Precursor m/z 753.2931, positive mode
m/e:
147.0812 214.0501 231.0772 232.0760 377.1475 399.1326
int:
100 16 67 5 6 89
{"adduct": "[2M+H]+", "neutral_mass": "376.1423", "formula": "C22H20N2O4", "fragments": "231.0772 C12H11N2O3+; 214.0501 C12H8NO3+; 147.0812 C10H11O+", "name": "N-(3-{[(4S)-8-methyl-3,4-dihydro-2H-1-benzopyran-4-yl]carbamoyl}phenyl)furan-2-carboxamide", "smiles": "Cc1cccc2c1OCCC2NC(=O)c1cccc(NC(=O)c2ccco2)c1", "instrument": "Bruker timsTOF Pro 2", "collision_energy": "40 eV", "ccs": "282.2"}
